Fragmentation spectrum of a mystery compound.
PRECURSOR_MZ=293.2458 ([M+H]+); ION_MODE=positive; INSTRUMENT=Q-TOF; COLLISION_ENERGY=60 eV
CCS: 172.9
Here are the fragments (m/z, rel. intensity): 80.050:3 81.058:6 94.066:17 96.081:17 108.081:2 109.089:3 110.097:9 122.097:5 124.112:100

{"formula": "C15H28N6", "groups": "tertiary amine; piperidine; pyrrolidine", "smiles": "C(CCC)n1nnnc1CN1CCC2(CCCN(C)C2)C1"}
